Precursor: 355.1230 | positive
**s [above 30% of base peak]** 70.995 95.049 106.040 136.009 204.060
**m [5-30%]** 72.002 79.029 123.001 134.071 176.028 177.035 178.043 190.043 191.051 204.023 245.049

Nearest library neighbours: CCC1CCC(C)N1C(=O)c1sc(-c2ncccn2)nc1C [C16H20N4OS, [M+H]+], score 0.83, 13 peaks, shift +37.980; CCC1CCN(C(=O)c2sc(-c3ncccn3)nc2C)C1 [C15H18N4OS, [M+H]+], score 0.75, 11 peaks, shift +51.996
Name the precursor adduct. [M+H]+
Possible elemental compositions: C18H18N4O2S (+1.9 ppm), C13H13F3N8O (-2.0 ppm), C15H16F2N4O4 (+5.0 ppm), C11H15FN10OS (+6.3 ppm); 96 CHNOPSFCl formulas within 10 ppm
Anyone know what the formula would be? C18H18N4O2S
Detected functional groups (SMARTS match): amide; furan; thiazole; pyrimidine
What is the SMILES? N(Cc1ccc(C)o1)(C(=O)c1sc(-c2ncccn2)nc1C)C1CC1
Instrument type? Bruker timsTOF Pro 2
Collision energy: 60 eV
CCS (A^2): 183.6
